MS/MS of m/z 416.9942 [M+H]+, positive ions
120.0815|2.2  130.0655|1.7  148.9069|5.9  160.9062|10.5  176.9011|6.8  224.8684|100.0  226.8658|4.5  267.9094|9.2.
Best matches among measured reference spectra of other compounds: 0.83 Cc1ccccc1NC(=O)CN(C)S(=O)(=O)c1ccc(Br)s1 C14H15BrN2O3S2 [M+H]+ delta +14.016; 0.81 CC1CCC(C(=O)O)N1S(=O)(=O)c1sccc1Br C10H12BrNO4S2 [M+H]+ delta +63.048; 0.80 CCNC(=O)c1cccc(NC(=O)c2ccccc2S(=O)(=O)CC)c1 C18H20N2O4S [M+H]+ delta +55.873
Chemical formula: C15H17BrN2O3S2
Which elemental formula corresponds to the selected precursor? C15H18BrN2O3S2+
Q: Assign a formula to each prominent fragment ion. 267.9094 C6H7BrNO2S2+, 224.8684 C4H2BrO2S2+, 160.9062 C4H2BrS+
Translate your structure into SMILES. CCc1ccccc1NC(=O)CN(C)S(=O)(=O)c1ccc(Br)s1
Which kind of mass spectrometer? Bruker timsTOF Pro 2
Energy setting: 40 eV
CCS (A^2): 185.3
